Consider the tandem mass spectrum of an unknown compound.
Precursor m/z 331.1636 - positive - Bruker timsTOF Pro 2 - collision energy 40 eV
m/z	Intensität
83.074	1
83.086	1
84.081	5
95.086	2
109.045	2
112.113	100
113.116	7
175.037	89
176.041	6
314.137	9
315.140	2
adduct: [M+H]+
formula: C16H21F3N2O2
smiles: CC(N)C1CCCN(C(=O)Cc2ccc(OC(F)(F)F)cc2)C1
